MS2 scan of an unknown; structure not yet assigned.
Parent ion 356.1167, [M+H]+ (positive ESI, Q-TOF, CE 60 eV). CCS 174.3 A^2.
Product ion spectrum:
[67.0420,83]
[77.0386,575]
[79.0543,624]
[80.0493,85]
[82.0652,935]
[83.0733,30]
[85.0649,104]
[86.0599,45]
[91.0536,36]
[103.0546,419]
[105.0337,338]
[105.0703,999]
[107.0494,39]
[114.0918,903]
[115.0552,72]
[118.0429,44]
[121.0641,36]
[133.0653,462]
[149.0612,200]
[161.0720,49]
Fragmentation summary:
114.0918 C6H12NO+; 105.0703 C8H9+; 82.0652 C5H8N+; 79.0543 C6H7+; 77.0386 C6H5+
Formula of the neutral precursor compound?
C16H21NO6S
Which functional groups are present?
carboxylic acid; methoxy; sulfonamide; benzene ring; pyrrolidine
Which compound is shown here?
1-(3,4-dihydro-2H-1-benzopyran-6-sulfonyl)-2-(methoxymethyl)pyrrolidine-2-carboxylic acid
Elucidated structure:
COCC1(C(=O)O)CCCN1S(=O)(=O)c1ccc2c(c1)CCCO2
